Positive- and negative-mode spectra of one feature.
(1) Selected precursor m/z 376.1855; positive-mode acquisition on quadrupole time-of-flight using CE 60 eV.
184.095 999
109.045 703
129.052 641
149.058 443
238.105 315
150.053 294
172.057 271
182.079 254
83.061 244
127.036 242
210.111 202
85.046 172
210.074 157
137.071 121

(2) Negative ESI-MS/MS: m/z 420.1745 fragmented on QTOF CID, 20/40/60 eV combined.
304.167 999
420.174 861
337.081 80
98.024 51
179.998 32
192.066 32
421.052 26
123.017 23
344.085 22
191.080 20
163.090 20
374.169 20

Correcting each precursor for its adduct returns 375.1782 from 376.1855 as [M+H]+, 375.1763 from 420.1745 as [M+HCOO]-.
Neutral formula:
C17H24F3N3O3
Label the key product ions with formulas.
from the [M+H]+ precursor, 238.105 C10H15F3NO2+; 184.095 C7H13F3NO+; 150.053 C6H7F3N+; 149.058 C7H8F3+; 129.052 C7H7F2+
Can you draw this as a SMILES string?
O=C(CCc1nc(C2CCCC2)no1)N1CCC(C(O)C(F)(F)F)CC1
Q: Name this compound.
3-(3-cyclopentyl-1,2,4-oxadiazol-5-yl)-1-[4-(2,2,2-trifluoro-1-hydroxyethyl)piperidin-1-yl]propan-1-one
